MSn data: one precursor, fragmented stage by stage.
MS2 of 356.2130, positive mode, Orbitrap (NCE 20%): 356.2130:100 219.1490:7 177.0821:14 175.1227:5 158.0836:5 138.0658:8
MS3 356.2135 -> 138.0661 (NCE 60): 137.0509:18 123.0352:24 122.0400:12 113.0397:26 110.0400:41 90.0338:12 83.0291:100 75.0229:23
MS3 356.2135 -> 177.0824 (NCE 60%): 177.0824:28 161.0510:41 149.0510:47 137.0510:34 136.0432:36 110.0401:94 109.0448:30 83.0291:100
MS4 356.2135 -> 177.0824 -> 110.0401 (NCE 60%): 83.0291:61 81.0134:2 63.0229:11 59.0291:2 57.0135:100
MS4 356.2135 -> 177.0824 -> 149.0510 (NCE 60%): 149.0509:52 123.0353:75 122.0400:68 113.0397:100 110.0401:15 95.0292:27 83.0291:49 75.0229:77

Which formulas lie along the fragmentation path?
C21H27FN3O+ -(C11H17NO)-> C10H10FN2+ -(C2H4)-> C8H6FN2+
- Fragmented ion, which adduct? [M+H]+
- Proposed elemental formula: C21H26FN3O
- Compound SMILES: Cn1c(CCNC(=O)C23CC4CC(CC(C4)C2)C3)nc2ccc(F)cc21
